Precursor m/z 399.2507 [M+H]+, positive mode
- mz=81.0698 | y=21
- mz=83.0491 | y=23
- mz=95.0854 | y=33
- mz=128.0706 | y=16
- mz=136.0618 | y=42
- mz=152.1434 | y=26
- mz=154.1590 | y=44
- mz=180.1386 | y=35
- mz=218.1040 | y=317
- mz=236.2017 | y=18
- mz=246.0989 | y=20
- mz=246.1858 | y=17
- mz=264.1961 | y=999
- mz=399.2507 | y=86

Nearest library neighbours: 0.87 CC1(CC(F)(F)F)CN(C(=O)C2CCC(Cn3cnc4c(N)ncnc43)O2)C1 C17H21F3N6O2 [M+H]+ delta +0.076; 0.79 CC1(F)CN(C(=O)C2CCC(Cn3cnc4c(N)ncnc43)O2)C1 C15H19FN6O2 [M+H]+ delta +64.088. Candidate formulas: C21H30N6O2 (+1.0 ppm), C16H33F3N6S (-1.3 ppm), C26H32F2O (+3.3 ppm); 27 CHNOPSFCl formulas within 5 ppm. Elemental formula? C21H30N6O2. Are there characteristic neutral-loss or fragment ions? 136.0618 = protonated adenine. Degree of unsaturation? 10. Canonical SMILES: Nc1ncnc2c1ncn2CC1CCC(C(=O)N2CCCC3(CCCCC3)C2)O1. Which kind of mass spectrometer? Orbitrap ID-X. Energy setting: NCE 45.
